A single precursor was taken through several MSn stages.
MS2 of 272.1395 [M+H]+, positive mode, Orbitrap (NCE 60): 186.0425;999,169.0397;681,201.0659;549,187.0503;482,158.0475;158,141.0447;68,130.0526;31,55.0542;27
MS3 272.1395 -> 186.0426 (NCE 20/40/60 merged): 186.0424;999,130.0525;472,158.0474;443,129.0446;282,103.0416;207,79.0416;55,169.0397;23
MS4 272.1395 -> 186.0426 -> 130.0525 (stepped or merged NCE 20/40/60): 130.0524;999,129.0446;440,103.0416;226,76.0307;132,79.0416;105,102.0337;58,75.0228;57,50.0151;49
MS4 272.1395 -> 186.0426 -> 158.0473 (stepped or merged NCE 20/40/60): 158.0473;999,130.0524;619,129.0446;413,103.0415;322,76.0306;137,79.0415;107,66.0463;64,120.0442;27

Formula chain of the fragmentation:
C15H18N3O2+ -(C5H12N)-> C10H6N2O2+ -(C2O2)-> C8H6N2+
C15H18N3O2+ -(C5H12N)-> C10H6N2O2+ -(CO)-> C9H6N2O+
Question: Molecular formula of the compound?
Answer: C15H17N3O2
Question: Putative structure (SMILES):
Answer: COc1ccc2cc(NC(=O)N3CCCC3)ccc2n1
